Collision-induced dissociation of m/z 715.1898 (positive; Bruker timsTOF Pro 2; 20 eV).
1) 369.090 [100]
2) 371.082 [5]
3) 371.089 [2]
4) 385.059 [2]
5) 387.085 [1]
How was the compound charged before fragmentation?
[2M+Na]+
Best-fit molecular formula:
C18H14N6S
Peak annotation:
369.090 C18H14N6NaS+
